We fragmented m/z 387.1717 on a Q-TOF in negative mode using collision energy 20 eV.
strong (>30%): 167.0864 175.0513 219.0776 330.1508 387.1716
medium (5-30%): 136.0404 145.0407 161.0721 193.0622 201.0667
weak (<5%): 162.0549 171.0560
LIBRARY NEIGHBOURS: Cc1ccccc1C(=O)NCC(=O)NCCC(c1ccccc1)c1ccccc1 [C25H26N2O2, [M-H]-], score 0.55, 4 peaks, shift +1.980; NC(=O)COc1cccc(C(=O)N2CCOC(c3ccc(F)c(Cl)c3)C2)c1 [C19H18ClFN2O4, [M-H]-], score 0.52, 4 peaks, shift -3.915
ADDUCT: [M-H]-
CANDIDATE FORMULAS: C24H24N2O3 (+0.7 ppm), C14H30FN2O7P (+3.9 ppm), C18H26F2N2O5 (-5.2 ppm); 98 CHNOPSFCl formulas within 10 ppm
FORMULA: C24H24N2O3
FRAGMENTS: 330.1508 C22H20NO2-, 219.0776 C11H11N2O3-, 167.0864 C13H11-
SMILES: c1cccc(OCC(N)=O)c1C(=O)NC(C)C(c1ccccc1)c1ccccc1
NAME: 2-(carbamoylmethoxy)-N-(1,1-diphenylpropan-2-yl)benzamide
